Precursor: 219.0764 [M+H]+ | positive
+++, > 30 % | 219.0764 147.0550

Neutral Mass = 218.0691
Formula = C11H10N2O3
Fragments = 147.0550 C8H7N2O+
Groups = carboxylic acid, benzene ring
Smiles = O=C(O)CCn1ncc(=O)c2ccccc21
Instrument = Orbitrap ID-X
Collision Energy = NCE 20%
